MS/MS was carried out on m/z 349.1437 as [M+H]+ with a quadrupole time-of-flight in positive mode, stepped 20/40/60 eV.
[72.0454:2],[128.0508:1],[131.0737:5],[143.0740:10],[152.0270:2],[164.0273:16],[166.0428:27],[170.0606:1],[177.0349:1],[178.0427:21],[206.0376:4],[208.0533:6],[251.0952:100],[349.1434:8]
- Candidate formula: C17H21ClN4O2
- Any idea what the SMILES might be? CCc1nnc(CN2CC(CC(=O)N(C)C)c3cc(Cl)ccc32)o1
